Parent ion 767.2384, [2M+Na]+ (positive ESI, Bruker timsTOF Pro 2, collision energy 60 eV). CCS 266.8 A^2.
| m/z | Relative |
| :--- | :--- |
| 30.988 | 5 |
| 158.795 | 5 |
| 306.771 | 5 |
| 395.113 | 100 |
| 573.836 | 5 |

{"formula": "C16H19F3N4OS", "precursor_ion": "C32H38F6N8NaO2S2+"}
